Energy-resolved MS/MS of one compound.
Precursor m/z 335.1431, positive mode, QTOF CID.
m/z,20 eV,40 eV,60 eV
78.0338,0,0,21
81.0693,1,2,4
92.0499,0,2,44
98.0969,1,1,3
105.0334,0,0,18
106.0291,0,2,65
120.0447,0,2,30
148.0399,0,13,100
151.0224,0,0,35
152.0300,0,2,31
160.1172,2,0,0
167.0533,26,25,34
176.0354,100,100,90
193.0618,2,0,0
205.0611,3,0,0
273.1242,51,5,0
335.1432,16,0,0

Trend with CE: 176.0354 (C9H6NO3+) dominant early, 148.0399 (C8H6NO2+) dominant late.
Which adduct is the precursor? [M+H]+. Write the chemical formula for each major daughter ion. 273.1242 C15H17N2O3+, 176.0354 C9H6NO3+, 167.0533 C9H11OS+, 152.0300 C8H8OS+, 151.0224 C8H7OS+, 148.0399 C8H6NO2+, 120.0447 C7H6NO+, 106.0291 C6H4NO+. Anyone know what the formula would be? C17H22N2O3S. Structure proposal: CCSC1CCCCN(C(=O)c2ccc3c(c2)OCC(=O)N3)C1.
